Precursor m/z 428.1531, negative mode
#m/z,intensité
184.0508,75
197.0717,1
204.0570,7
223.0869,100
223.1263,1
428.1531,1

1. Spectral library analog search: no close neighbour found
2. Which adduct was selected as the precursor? [M-H]-
3. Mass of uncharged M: 429.1601
4. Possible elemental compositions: C12H27ClF3N5O6 (+0.4 ppm), C24H20FN5O2 (+0.6 ppm), C13H28ClF4N5O2S (+3.6 ppm); 84 CHNOPSFCl formulas within 5 ppm
5. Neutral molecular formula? C24H20FN5O2
6. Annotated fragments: 223.0869 C14H11N2O-; 204.0570 C13H6N3-; 184.0508 C10H6N3O-
7. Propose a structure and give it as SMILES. CC(NC(=O)c1cn[nH]c1-c1ccccc1F)c1ccc(NC(=O)c2ccncc2)cc1
8. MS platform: Orbitrap ID-X
9. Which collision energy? NCE 30
